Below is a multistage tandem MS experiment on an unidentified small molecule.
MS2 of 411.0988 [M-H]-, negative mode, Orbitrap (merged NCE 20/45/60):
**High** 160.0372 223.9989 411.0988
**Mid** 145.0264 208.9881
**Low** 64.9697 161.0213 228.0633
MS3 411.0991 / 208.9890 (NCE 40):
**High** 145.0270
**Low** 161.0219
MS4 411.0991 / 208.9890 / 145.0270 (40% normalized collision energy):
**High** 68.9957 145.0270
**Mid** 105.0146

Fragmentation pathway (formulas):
C19H18F3N2O3S-, minus C12H14N2O gives C7H4F3O2S-, minus O2S gives C7H4F3-
{"formula": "C19H19F3N2O3S", "smiles": "c1cc(C(F)(F)F)cc(S(=O)(=O)NCC2CC(=O)N(c3ccc(C)cc3)C2)c1"}
